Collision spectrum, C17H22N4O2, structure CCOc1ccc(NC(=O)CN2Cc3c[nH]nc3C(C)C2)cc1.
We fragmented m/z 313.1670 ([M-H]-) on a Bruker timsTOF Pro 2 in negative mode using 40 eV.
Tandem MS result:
productMz <- c(106.0305, 107.0382, 107.0619, 134.0243, 134.0728, 147.0331)
relInt <- c(0.11, 0.08, 0.03, 1.00, 0.02, 0.02)
